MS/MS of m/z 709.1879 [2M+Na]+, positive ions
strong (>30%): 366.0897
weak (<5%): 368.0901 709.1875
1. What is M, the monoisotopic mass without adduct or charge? 343.0991
2. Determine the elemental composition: C17H17N3O3S
3. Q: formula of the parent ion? C34H34N6NaO6S2+
4. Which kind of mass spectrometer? Bruker timsTOF Pro 2
5. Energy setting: 20 eV
6. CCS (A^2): 249.8
